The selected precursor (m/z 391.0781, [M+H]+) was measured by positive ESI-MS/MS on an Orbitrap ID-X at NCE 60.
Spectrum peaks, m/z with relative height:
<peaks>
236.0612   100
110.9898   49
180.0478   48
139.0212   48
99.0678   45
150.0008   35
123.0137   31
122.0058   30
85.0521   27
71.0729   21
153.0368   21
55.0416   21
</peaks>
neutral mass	390.0708
precursor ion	C18H19N2O4S2+
formula	C18H18N2O4S2
smiles	Cc1ccc(S(=O)(=O)c2nc(-c3cccs3)oc2N2CCOCC2)cc1
